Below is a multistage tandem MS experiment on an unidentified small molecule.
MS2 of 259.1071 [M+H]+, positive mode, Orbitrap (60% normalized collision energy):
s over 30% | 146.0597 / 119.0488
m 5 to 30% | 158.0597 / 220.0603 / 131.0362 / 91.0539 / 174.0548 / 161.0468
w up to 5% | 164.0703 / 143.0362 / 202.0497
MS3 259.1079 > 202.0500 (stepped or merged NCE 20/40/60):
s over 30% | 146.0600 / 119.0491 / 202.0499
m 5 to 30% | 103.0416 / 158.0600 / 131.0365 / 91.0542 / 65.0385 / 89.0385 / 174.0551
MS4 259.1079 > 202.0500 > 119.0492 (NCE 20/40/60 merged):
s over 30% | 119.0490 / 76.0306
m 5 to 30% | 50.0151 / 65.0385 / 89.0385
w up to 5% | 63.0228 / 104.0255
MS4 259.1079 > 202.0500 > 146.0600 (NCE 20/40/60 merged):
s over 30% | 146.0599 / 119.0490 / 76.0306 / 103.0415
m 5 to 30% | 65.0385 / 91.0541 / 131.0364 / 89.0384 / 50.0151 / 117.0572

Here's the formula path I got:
C14H15N2O3+ -(C3H7N)-> C11H8NO3+ -(C2O2)-> C9H8NO+
Top-ranked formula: C14H14N2O3. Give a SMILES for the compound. COc1ccc2[nH]c(=O)c(C(=O)NC3CC3)cc2c1.
